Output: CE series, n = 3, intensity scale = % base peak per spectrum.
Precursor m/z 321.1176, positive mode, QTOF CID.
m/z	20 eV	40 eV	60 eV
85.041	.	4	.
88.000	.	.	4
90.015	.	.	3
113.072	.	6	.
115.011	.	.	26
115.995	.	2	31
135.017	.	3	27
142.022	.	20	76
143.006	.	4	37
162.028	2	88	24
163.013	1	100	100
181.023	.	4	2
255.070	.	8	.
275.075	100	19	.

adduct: [M+H]+
fragments: 275.075 C10H10F3N4O2+; 162.028 C5H3F3N3+; 135.017 C4H2F3N2+
formula: C12H15F3N4O3
smiles: CCOC(=O)N1CCC(NC(=O)c2nc[nH]c2C(F)(F)F)C1
